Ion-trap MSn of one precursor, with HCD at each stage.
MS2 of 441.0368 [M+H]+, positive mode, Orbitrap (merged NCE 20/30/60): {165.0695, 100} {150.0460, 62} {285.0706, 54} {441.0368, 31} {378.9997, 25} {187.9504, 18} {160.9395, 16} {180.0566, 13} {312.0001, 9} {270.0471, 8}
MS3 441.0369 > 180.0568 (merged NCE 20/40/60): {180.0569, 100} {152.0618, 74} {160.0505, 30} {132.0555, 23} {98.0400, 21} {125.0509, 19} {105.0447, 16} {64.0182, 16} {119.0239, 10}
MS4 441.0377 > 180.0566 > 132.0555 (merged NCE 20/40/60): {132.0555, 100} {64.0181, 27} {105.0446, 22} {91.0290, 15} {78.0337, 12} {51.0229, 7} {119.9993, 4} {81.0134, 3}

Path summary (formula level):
C17H16BrF2N4O3+ -(C9H9BrFNO2)-> C8H7FN3O+ -(CHFO)-> C7H6N3+
FORMULA	C17H15BrF2N4O3
SMILES	Cn1cnc2c(F)c(Nc3ccc(Br)cc3F)c(C(=O)NOCCO)cc21
NAME	Binimetinib
